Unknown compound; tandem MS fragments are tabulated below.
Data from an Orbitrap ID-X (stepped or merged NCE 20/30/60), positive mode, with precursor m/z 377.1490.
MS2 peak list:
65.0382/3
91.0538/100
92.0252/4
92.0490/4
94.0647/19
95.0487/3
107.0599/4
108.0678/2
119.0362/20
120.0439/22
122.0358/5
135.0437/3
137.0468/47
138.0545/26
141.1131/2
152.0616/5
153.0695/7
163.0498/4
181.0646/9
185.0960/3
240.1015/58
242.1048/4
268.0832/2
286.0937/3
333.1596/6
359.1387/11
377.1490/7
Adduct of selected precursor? [M+H]+
Monoisotopic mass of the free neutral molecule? 376.1423
Are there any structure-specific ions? 91.0538 = benzyl/tropylium
Empirical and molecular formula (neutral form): C22H20N2O4
Predicted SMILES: COc1cc(C=NNc2ccccc2C(=O)O)ccc1OCc1ccccc1
